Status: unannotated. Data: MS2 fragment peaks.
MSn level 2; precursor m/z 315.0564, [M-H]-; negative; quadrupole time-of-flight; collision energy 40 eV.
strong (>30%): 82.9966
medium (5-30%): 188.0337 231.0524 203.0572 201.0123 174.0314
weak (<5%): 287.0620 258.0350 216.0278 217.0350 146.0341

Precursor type [M-H]-; M(neutral) = 315.0564 + 1.0073 = 316.0637 Da.
Q: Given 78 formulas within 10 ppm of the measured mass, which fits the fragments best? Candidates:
C9H15F2N2O6P +0.3 ppm, 100%
C14H12N4O3S +2.1 ppm, 100%
C9H7F3N8O2 -2.3 ppm, 100%
While C14H12N4O3S and C9H7F3N8O2 explain an equal share of the peaks, the assignment goes to C14H12N4O3S (+2.1 ppm, RDBE 11).
Fragment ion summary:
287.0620 C13H11N4O2S-, loss of carbon monoxide (CO)
231.0524 C10H7N4O3-, loss of C4H4S
203.0572 C9H7N4O2-, loss of C5H4OS
174.0314 C8H4N3O2-, loss of C6H7NOS
82.9966 C4H3S-, loss of C10H8N4O3
Which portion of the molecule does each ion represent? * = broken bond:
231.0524 *C(=O)Nc1cnc2c(c1)c(=O)n(C)c(=O)n2C
203.0572 *Nc1cnc2c(c1)c(=O)n(C)c(=O)n2C
82.9966 *c1cccs1
Output: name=N-{1,3-dimethyl-2,4-dioxo-1H,2H,3H,4H-pyrido[2,3-d]pyrimidin-6-yl}thiophene-2-carboxamide; formula=C14H12N4O3S; smiles=Cn1c(=O)c2cc(NC(=O)c3cccs3)cnc2n(C)c1=O
